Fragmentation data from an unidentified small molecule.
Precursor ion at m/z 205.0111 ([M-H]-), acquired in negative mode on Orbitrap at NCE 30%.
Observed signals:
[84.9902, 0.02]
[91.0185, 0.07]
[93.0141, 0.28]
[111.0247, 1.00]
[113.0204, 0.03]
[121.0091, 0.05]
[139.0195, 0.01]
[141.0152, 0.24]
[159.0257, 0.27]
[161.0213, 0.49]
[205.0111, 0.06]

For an [M-H]- ion, the uncharged species has mass 205.0111 + 1.0073 = 206.0184 Da.
We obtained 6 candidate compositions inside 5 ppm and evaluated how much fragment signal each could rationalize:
C6H10N2O2S2 0.0 ppm, 3%
C11H4F2O2 +2.1 ppm, 27%
C6H2N6O3 -2.2 ppm, 20%
C14H6S -3.1 ppm, 0%
C8H5F3O3 -3.4 ppm, 89%
Best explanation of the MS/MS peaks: C8H5F3O3 (-3.4 ppm, RDBE 5).
Fragment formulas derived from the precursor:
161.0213 C7H4F3O-, loss of carbon dioxide (CO2)
141.0152 C7H3F2O-, loss of CHFO2
111.0247 C6H4FO-, loss of C2F2O2
93.0141 C6H2F-, loss of C2H2F2O3
91.0185 C6H3O-, loss of C2HF3O2
Here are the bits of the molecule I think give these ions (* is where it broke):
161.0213 *c1ccc(OC(F)F)c(F)c1
111.0247 *Oc1ccc(*)cc1F
93.0141 *c1ccc(*)c(F)c1
Best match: 4-(difluoromethoxy)-3-fluorobenzoic acid (C8H5F3O3), SMILES O=C(O)c1ccc(OC(F)F)c(F)c1
